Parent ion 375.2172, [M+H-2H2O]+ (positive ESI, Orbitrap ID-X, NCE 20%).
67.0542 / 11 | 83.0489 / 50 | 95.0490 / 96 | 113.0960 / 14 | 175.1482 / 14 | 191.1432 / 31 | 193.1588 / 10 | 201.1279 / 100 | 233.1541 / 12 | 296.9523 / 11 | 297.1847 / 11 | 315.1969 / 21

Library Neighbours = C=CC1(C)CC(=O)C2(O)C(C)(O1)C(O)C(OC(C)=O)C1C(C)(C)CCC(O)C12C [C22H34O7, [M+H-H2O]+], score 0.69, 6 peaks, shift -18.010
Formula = C22H34O7
Np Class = Terpenoids; Diterpenoids; Labdane diterpenoids
Groups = ester, ketone, alcohol
Name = forskolin
Smiles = C=CC1(C)CC(=O)C2(O)C(C)(O1)C(OC(C)=O)C(O)C1C(C)(C)CCC(O)C12C
Reported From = Plectranthus barbatus
